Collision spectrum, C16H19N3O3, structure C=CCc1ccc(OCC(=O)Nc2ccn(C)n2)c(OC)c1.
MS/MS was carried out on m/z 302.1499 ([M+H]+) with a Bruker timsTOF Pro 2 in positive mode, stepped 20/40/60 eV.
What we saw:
91.055 = 0.12 C7H7+
96.056 = 0.31 C4H6N3+
97.064 = 0.85 C6H9O+
103.055 = 0.09 C8H7+
104.062 = 0.14 C8H8+
110.072 = 1.00 C5H8N3+
115.055 = 0.12 C9H7+
117.070 = 0.12 C9H9+
131.050 = 0.14 C9H7O+
132.057 = 0.10
138.067 = 0.33 C6H8N3O+
139.074 = 0.14 C8H11O2+
162.068 = 0.41
177.092 = 0.31 C11H13O2+
284.140 = 0.13 C16H18N3O2+
302.151 = 0.32 C16H20N3O3+
CCS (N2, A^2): 175.3
